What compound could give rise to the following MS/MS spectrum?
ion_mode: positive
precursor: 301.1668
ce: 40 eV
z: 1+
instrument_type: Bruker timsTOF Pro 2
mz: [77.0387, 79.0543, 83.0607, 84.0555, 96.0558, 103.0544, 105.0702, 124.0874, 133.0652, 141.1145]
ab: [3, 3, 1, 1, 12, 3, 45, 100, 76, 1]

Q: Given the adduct [M+H]+, what is the neutral mass? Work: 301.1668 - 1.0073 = 300.1595 Da.
Of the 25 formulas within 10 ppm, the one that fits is C16H20N4O2 (+3.0 ppm, RDBE 9).
Which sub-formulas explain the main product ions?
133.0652 C9H9O+, loss of C7H12N4O
124.0874 C6H10N3+, loss of C10H11NO2
105.0702 C8H9+, loss of C8H12N4O2
103.0544 C8H7+, loss of C8H14N4O2
96.0558 C4H6N3+, loss of C12H15NO2
Fragmentation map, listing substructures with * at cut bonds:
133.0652 *C1CCOc2ccccc21
124.0874 *C(CC)c1nc(C)n[nH]1
96.0558 *C(*)c1nc(C)n[nH]1
The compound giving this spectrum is N-[1-(3-methyl-1H-1,2,4-triazol-5-yl)propyl]-3,4-dihydro-2H-1-benzopyran-4-carboxamide, C16H20N4O2, SMILES CCC(NC(=O)C1CCOc2ccccc21)c1nc(C)n[nH]1.
